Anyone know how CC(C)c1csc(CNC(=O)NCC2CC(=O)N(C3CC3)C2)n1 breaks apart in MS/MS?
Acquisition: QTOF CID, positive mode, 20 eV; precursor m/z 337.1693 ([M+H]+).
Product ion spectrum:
<5%: [72.0812 [C4H10N+]; 185.0562]
5-30%: [140.0532 [C7H10NS+]; 155.1184 [C8H15N2O+]; 159.0762]
>30%: [157.0798 [C7H13N2S+]; 337.1698 [C16H25N4O2S+]; 183.0591 [C8H11N2OS+]]
